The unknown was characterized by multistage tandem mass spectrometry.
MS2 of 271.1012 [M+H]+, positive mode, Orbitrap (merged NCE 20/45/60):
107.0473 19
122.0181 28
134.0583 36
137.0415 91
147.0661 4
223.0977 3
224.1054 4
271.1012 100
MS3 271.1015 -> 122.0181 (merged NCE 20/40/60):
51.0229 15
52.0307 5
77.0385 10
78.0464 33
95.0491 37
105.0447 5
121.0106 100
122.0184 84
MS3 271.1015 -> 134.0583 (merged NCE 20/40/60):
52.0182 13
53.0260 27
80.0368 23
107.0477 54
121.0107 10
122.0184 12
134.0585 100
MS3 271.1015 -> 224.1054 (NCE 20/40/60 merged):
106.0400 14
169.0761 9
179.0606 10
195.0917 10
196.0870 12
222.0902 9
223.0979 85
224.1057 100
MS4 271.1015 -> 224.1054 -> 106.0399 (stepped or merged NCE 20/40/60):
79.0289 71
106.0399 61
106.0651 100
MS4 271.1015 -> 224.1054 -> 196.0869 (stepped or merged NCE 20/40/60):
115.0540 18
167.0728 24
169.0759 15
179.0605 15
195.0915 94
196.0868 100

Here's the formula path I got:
C14H15N4S+ -(C7H9N4)-> C7H6S+
C14H15N4S+ -(C8H9S)-> C6H6N4+
C14H15N4S+ -(CH3S)-> C13H12N4+ -(CH2N)-> C12H10N3+
- Molecular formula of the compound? C14H14N4S
- Which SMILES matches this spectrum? CSc1ccc(CNc2cnc3[nH]ncc3c2)cc1
